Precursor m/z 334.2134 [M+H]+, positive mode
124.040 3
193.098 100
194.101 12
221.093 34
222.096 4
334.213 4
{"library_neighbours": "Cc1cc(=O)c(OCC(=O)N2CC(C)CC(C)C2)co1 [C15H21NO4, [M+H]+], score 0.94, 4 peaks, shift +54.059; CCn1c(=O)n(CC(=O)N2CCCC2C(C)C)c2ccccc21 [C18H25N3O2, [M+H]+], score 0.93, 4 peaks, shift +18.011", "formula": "C18H27N3O3", "smiles": "CCc1nc(C(=O)N2CCCC2C(=O)NCC2CCCCC2)co1", "instrument": "Bruker timsTOF Pro 2", "collision_energy": "20 eV", "ccs": "187.7"}
